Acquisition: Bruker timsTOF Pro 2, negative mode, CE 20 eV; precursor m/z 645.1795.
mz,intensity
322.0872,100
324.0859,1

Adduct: [2M-H]-. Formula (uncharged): C14H17N3O4S.
